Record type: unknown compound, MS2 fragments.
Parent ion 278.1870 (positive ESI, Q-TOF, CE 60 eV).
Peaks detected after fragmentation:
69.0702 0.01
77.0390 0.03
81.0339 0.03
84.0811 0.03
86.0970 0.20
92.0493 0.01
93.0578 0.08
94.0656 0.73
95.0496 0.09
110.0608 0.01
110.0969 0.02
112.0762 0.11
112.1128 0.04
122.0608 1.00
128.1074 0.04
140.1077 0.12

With [M+H]+ as the ion type, we get M = 278.1870 - 1.0073 = 277.1797.
We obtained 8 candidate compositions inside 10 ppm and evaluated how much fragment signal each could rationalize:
C8H23N9S 0.0 ppm, 43%
C15H23N3O2 +2.5 ppm, 100%
C10H24ClN7 +5.6 ppm, 51%
C8H20FN9O +8.1 ppm, 60%
On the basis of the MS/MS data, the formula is C15H23N3O2 (+2.5 ppm; 6 rings and double bonds).
Explained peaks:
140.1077 C8H14NO+, loss of C7H10N2O
122.0608 C7H8NO+, loss of C8H16N2O
112.0762 C6H10NO+, loss of C9H14N2O
94.0656 C6H8N+, loss of C9H16N2O2
86.0970 C5H12N+, loss of C10H12N2O2
Solution: 3-{[(3-hydroxy-6-methylpyridin-2-yl)methyl]amino}-1-(piperidin-1-yl)propan-1-one (C15H23N3O2), SMILES Cc1ccc(O)c(CNCCC(=O)N2CCCCC2)n1.
